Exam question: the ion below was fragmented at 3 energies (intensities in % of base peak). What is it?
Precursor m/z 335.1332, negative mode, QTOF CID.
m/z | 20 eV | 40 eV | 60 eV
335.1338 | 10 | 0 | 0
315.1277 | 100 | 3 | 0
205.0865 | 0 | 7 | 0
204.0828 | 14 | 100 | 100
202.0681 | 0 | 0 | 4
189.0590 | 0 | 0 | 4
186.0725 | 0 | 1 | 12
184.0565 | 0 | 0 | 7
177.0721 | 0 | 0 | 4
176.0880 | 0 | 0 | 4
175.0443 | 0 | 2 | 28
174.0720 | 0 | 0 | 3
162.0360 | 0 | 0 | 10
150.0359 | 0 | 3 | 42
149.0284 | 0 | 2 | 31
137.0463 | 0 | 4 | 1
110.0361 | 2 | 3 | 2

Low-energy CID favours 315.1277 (C16H16FN4O2-), whereas high-energy CID favours 204.0828 (C12H11FNO-).
1. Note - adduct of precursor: [M-H]-
2. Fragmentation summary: 315.1277 C16H16FN4O2-, 204.0828 C12H11FNO-, 186.0725 C12H9FN-, 150.0359 C8H5FNO-
3. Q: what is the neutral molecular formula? C16H18F2N4O2
4. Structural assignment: O=C(NCCc1n[nH]c(=O)[nH]1)C1(c2ccc(F)cc2F)CCCC1
